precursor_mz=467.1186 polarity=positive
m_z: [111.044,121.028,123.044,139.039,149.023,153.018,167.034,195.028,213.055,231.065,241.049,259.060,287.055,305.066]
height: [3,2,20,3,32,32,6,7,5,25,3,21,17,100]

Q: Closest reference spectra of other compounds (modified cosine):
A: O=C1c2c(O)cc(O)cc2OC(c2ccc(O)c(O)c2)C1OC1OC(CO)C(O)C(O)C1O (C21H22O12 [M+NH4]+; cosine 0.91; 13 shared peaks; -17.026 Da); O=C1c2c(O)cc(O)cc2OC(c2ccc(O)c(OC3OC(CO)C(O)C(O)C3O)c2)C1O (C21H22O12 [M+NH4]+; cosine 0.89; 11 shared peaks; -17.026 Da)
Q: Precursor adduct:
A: [M+H]+
Q: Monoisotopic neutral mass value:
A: 466.1111
Q: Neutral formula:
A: C21H22O12
Q: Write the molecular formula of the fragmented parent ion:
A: C21H23O12+
Q: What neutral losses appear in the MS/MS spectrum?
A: C6H10O5 (an anhydrohexose) to 305.066
Q: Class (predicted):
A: Phenylpropanoids and polyketides > Flavonoids
Q: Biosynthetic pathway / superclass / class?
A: Shikimates and Phenylpropanoids > Flavonoids
Q: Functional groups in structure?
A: ketone, phenol, alcohol, glycoside, benzene ring
Q: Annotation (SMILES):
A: OC1C(=O)c2c(O)cc(OC3OC(CO)C(O)C(O)C3O)cc2OC1c1ccc(O)c(O)c1
Q: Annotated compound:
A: Taxifolin 7-glucoside
Q: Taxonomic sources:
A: Rhododendron prunifolium, Rhododendron bakeri
Q: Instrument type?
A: Orbitrap ID-X
Q: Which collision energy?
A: stepped or merged NCE 15/20/60
